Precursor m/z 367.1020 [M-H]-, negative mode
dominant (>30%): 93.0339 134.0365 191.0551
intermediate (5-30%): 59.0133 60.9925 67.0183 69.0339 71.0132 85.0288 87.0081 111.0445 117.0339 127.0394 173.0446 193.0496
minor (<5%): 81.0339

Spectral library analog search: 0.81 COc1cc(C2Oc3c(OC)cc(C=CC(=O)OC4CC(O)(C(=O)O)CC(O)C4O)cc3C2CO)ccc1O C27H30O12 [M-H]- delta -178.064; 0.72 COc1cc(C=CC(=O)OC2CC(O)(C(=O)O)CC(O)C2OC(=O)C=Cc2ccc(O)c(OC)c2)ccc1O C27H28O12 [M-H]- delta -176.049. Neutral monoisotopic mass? 368.1107. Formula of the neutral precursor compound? C17H20O9. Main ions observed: 191.0551 C7H11O6-, 134.0365 C8H6O2-, 93.0339 C6H5O-. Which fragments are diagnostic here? 191.0551 = quinate, 59.0133 = acetate or sugar cross-ring ion. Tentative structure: COc1cc(C=CC(=O)OC2CC(O)(C(=O)O)CC(O)C2O)ccc1O. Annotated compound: 3-Feruloylquinic acid. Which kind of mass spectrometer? Orbitrap ID-X. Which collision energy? NCE 60%.
